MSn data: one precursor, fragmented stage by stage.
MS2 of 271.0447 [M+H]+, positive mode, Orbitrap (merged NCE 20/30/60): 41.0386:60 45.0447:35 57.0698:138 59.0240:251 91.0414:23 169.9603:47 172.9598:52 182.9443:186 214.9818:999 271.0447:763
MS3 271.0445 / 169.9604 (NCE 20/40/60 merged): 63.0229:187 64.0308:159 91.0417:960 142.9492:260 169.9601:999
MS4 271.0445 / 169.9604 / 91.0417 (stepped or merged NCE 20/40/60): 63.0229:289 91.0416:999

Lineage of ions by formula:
C11H16BrN2O+, minus C5H11NO gives C6H5BrN+, minus Br gives C6H5N+
FORMULA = C11H15BrN2O
SMILES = CCCCNNC(=O)c1ccc(Br)cc1
